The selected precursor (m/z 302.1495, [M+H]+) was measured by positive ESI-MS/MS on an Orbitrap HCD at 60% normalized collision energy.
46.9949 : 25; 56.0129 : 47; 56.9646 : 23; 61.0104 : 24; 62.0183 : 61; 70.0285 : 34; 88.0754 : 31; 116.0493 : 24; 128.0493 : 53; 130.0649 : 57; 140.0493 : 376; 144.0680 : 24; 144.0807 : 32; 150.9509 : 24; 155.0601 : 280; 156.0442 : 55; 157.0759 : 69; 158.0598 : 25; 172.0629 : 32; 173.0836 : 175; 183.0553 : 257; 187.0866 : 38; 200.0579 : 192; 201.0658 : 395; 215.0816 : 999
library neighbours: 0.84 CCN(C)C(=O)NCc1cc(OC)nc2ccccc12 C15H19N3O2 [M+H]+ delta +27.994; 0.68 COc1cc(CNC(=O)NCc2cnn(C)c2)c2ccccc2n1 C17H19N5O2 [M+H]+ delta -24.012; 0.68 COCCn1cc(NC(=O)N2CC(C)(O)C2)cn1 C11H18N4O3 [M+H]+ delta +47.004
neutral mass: 301.1426
candidate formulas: C8H23N5O5S (+0.8 ppm), C16H19N3O3 (-1.4 ppm), C8H21ClFN7O2 (-2.3 ppm), C11H22F3N3OS (-4.5 ppm); 15 CHNOPSFCl formulas within 5 ppm
formula: C16H19N3O3
rdbe: 9
